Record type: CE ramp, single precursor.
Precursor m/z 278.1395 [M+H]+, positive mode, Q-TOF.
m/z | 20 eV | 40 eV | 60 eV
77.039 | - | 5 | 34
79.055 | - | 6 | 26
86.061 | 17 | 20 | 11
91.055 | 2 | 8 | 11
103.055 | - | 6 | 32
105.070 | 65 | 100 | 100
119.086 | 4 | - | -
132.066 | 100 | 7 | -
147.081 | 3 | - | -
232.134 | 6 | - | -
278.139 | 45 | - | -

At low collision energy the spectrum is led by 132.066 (C5H10NO3+); at high energy, 105.070 (C8H9+) takes over.
Formula: C15H19NO4
Smiles: CC(CC(=O)N1CCOC(C(=O)O)C1)c1ccccc1
Name: 4-(3-phenylbutanoyl)morpholine-2-carboxylic acid
